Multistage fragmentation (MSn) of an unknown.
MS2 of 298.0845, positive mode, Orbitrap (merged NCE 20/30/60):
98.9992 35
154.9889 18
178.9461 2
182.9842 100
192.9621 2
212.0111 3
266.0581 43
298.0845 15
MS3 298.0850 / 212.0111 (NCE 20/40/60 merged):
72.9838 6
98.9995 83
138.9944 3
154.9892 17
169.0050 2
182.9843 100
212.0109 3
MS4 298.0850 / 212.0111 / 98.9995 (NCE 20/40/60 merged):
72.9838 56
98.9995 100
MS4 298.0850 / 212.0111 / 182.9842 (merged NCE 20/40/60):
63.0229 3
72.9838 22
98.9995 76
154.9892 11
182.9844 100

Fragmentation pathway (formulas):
C14H17ClNO4+, minus C5H10O gives C9H7ClNO3+, minus CH3N gives C8H4ClO3+
- Precursor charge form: [M+H]+
- What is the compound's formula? C14H16ClNO4
- Molecular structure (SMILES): COC1CCN(C(=O)c2ccc(C(=O)O)cc2Cl)CC1
